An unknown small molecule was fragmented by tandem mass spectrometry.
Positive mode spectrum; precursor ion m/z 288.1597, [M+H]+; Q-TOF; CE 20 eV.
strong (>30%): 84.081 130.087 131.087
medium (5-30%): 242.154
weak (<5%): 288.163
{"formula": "C17H21NO3", "smiles": "c1ccc(CC(=O)NC2(C(=O)O)CCCC2)cc1C1CC1"}
